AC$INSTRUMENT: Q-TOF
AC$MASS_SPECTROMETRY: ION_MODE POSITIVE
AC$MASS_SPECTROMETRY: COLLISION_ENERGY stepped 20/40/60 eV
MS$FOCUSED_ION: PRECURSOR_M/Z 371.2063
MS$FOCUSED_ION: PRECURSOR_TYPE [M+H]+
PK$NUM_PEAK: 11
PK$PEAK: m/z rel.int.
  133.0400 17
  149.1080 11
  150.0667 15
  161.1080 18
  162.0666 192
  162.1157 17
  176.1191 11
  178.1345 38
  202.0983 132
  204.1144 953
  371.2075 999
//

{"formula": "C18H25F3N4O", "groups": "aniline nitrogen; urea; pyridine; pyrrolidine; trifluoromethyl", "smiles": "O=C(NCc1ccnc(N2CCCC2)c1)NC1CCC(C(F)(F)F)CC1"}
